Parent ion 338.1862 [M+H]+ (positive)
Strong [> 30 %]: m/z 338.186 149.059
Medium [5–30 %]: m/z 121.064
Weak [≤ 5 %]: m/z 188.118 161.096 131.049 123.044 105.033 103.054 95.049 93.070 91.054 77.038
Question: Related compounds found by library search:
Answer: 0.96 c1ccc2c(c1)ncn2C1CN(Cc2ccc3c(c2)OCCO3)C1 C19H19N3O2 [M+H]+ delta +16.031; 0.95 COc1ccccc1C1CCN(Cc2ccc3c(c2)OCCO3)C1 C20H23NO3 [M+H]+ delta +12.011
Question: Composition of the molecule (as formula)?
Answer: C20H23N3O2
Question: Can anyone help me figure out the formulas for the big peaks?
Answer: 188.118 C11H14N3+, 161.096 C11H13O+, 149.059 C9H9O2+, 123.044 C7H7O2+, 121.064 C8H9O+
Question: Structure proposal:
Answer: c1ccc(N2CC3CCN(Cc4ccc5c(c4)OCCO5)C3C2)nc1
Question: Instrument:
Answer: Orbitrap ID-X
Question: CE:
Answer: stepped or merged NCE 20/30/60
